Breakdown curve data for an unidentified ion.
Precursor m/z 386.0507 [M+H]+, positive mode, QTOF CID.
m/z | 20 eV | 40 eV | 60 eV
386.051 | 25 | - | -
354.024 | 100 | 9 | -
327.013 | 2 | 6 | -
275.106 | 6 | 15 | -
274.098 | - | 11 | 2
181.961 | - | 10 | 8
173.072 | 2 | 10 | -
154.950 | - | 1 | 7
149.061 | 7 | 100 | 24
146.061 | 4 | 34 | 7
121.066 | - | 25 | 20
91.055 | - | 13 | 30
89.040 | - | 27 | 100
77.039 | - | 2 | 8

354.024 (C17H13BrN3O+) rules the low-energy spectrum, and 89.040 (C7H5+) rules the high-energy one.
Which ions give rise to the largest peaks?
354.024 C17H13BrN3O+, 275.106 C17H13N3O+, 274.098 C17H12N3O+, 149.061 C9H9O2+, 146.061 C9H8NO+, 121.066 C8H9O+, 91.055 C7H7+, 89.040 C7H5+
What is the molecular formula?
C18H16BrN3O2
Resolved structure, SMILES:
COCc1cccc(C(=O)Nc2cnn(-c3ccccc3Br)c2)c1
